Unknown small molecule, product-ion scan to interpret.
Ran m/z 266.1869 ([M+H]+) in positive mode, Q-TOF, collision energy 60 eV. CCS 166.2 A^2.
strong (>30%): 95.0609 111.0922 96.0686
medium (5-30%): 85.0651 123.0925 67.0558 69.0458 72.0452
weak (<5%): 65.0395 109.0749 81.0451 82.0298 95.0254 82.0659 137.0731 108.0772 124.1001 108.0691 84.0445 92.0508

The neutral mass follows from [M+H]+ as 266.1869 - 1.0073 = 265.1796 Da.
7 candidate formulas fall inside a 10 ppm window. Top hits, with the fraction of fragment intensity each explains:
C7H23N9S -0.3 ppm, 62%
C14H23N3O2 +2.2 ppm, 100%
C12H28NO3P -4.0 ppm, 42%
C7H20FN9O +8.1 ppm, 64%
C14H23N3O2 was retained as the molecular formula: +2.2 ppm, RDBE 5, best fragment agreement.
Fragment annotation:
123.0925 C7H11N2+, loss of C7H13NO2
111.0922 C6H11N2+, loss of C8H13NO2
96.0686 C5H8N2+, loss of C9H16NO2
95.0609 C5H7N2+, loss of C9H17NO2
85.0651 C5H9O+, loss of C9H15N3O
69.0458 C3H5N2+, loss of C11H19NO2
67.0558 C5H7+, loss of C9H17N3O2
Which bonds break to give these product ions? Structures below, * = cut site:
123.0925 *Cn1ccnc1C(C)C
111.0922 *n1ccnc1C(C)C
85.0651 *C1CCCOC1
69.0458 *c1nccn1*
Solution: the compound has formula C14H23N3O2 and SMILES CC(C)c1nccn1CCC(=O)NC1CCCOC1.
